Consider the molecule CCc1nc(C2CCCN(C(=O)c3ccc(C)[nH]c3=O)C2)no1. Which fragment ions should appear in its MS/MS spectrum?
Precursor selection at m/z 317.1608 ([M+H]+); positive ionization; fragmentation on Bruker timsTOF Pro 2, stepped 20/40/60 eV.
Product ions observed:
#1 136.040 / 100
#2 182.129 / 61
#3 317.162 / 39
#4 108.045 / 13
#5 126.103 / 11
#6 80.050 / 6
#7 109.076 / 2
